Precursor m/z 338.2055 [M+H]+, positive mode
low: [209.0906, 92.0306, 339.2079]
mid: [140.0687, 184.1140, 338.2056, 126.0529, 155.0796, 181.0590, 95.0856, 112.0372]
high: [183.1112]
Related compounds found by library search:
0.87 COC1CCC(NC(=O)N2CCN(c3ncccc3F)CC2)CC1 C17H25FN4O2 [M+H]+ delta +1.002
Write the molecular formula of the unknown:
C15H26F3N3O2
Which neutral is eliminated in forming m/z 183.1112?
C8H13NO2
Q: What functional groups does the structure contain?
alcohol; tertiary amine; urea; trifluoromethyl
Proposed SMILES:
O=C(NC1CCCC1CCO)N1CCCN(CC(F)(F)F)CC1
Which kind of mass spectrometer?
Bruker timsTOF Pro 2
Energy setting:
20/40/60 eV combined
Collision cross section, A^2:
171.3
